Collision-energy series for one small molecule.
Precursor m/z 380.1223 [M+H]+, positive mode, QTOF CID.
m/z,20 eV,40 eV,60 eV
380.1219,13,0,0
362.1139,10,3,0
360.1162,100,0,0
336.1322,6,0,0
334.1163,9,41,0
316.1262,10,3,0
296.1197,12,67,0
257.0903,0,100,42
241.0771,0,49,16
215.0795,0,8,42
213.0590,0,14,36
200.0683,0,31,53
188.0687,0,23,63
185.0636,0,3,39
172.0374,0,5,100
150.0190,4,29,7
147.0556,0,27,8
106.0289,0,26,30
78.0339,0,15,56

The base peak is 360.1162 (C18H16F2N3O3+) when the collision energy is low and 172.0374 (C8H5F3N+) when it is high.
MolecularFormula:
C18H16F3N3O3
Library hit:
5-{4-[4-(trifluoromethyl)phenyl]piperazine-1-carbonyl}pyridine-2-carboxylic acid
Enter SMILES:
C1CN(C(=O)c2ccc(C(=O)O)nc2)CCN1c1ccc(C(F)(F)F)cc1
